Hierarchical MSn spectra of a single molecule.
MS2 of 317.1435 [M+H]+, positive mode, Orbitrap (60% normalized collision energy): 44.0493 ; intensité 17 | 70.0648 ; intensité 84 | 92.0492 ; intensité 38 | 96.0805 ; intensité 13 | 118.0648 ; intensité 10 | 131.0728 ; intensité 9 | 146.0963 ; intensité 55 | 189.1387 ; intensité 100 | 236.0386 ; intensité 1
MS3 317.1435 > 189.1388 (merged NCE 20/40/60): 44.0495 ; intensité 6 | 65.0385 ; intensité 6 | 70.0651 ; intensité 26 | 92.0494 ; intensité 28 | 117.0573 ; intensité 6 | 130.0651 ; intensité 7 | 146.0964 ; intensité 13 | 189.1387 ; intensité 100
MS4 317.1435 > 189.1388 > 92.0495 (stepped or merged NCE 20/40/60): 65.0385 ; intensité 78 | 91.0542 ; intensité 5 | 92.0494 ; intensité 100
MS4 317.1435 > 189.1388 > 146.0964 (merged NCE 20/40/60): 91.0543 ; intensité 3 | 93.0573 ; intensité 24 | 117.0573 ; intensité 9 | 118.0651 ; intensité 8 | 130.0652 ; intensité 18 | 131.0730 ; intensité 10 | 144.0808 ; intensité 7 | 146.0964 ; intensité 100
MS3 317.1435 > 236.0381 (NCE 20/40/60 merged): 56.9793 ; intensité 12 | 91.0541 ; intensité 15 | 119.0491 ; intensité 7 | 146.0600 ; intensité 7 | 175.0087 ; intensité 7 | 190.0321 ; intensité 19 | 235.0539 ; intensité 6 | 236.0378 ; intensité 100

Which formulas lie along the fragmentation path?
C16H21N4OS+ -(C4H4N2OS)-> C12H17N2+ -(C6H11N)-> C6H6N+
C16H21N4OS+ -(C4H4N2OS)-> C12H17N2+ -(C2H5N)-> C10H12N+
FORMULA	C16H20N4OS
SMILES	C1CC(Cc2cccnc2)CCN1CC(=O)Nc1nccs1
